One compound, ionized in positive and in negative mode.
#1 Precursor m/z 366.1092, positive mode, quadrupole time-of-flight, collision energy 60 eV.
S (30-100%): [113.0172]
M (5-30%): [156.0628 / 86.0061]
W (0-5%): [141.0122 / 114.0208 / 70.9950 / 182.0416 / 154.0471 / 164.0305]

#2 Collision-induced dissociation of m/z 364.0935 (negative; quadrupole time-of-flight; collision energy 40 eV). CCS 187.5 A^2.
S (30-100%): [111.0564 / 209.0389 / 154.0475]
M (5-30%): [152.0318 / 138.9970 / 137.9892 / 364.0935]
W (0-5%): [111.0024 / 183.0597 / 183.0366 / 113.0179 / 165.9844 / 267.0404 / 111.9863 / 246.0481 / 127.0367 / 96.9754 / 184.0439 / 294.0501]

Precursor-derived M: 365.1019 from 366.1092 as [M+H]+; 365.1008 from 364.0935 as [M-H]-.
- Give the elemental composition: C17H17F2N3O2S
- Note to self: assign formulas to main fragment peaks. from the [M-H]- precursor, 209.0389 C9H9N2O2S-; 154.0475 C8H6F2N-; 152.0318 C8H4F2N-; 138.9970 C5H3N2OS-; 137.9892 C5H2N2OS-
- Can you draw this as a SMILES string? c1(NC(=O)C(C)C)nc(CC(=O)N2CCc3c(F)cc(F)cc32)cs1
